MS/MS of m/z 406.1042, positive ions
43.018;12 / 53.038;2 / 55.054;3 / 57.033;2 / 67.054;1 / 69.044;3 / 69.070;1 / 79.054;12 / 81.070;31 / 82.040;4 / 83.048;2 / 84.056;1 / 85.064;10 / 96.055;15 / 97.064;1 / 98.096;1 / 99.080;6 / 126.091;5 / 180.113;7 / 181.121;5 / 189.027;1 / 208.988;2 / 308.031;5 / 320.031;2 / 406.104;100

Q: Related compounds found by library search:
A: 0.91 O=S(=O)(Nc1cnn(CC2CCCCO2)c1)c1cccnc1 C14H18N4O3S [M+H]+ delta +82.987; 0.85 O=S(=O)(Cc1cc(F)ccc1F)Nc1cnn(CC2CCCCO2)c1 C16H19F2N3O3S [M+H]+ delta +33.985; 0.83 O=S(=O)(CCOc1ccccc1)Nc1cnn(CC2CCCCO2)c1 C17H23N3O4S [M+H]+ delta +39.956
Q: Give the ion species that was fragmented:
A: [M+H]+
Q: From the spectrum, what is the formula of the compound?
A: C16H18F3N3O4S
Q: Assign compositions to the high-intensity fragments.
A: 308.031 C10H9F3N3O3S+; 180.113 C9H14N3O+; 99.080 C6H11O+; 96.055 C4H6N3+; 85.064 C5H9O+; 81.070 C6H9+; 79.054 C6H7+; 43.018 C2H3O+
Q: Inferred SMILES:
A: O=S(=O)(Nc1cnn(CC2CCCCO2)c1)c1ccc(OC(F)(F)F)cc1
Q: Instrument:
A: Orbitrap ID-X
Q: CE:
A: NCE 20/45/60 merged
